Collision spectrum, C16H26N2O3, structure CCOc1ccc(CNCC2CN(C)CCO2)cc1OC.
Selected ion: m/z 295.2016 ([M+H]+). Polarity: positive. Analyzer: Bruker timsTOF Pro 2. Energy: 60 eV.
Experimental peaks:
Peak: 77.040 / 5
Peak: 79.055 / 3
Peak: 91.055 / 3
Peak: 94.042 / 88
Peak: 122.037 / 100
Peak: 137.061 / 100
CCS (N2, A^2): 163.8
